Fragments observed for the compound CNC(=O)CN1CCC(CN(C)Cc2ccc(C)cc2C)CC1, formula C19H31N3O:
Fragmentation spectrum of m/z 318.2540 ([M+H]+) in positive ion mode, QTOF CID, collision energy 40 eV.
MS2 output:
large: [119.086 [C9H11+],169.134 [C9H17N2O+]]
medium: [110.097 [C7H12N+]]
small: [91.054 [C7H7+],98.096 [C6H12N+],101.071 [C4H9N2O+]]
CCS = 174.7
